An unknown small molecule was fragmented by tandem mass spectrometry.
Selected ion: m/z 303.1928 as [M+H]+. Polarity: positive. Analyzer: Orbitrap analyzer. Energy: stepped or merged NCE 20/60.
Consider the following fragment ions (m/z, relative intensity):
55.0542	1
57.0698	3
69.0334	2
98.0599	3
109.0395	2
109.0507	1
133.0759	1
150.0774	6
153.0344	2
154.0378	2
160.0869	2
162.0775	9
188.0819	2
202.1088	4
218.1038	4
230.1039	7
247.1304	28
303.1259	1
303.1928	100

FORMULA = C15H22N6O
SMILES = Cc1cc(N2CCC(C(=O)NC(C)(C)C)C2)n2ncnc2n1
NAME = N-tert-butyl-1-{5-methyl-[1,2,4]triazolo[1,5-a]pyrimidin-7-yl}pyrrolidine-3-carboxamide
